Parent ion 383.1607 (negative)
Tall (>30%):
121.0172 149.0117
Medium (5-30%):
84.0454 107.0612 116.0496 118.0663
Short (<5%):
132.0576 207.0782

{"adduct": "[M-H]-", "candidate_formulas": "C21H24N2O5 (-1.4 ppm), C10H25F4N6O3P (+4.7 ppm), C21H33ClS2 (-8.4 ppm), C21H25ClN4O (-9.7 ppm); 94 CHNOPSFCl formulas within 10 ppm", "formula": "C21H24N2O5", "rdbe": "11", "smiles": "CCN(CC(=O)Nc1ccc2c(c1)OCCO2)C(=O)Cc1ccc(OC)cc1", "instrument": "Bruker timsTOF Pro 2", "collision_energy": "60 eV", "ccs": "202.4"}
